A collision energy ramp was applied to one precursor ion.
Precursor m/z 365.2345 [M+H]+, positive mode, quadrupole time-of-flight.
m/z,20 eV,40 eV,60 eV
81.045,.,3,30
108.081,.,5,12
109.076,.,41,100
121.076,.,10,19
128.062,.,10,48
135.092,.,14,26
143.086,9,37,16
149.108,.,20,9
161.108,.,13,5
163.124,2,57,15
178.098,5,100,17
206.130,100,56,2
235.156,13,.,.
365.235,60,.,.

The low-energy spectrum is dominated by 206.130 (C11H16N3O+), the high-energy spectrum by 109.076 (C6H9N2+).
Formula	C22H28N4O
Smiles	CCn1cc(C2CCN(C(=O)NC3C4CCc5ccccc5C43)CC2)cn1
